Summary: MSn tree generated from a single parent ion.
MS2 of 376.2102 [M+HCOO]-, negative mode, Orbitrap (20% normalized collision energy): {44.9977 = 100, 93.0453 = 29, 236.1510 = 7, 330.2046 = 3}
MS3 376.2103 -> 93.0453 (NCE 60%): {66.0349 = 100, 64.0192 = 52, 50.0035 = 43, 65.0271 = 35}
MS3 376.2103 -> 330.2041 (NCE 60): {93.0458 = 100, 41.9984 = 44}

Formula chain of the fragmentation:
C17H26N7O3- -(C12H21N5O3)-> C5H5N2-
C17H26N7O3- -(CH2O2)-> C16H24N7O-
{"formula": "C16H25N7O", "smiles": "c1[nH]ncc1C(C)NC(=O)N1CCCC(Cn2nc(C)nc2C)C1"}
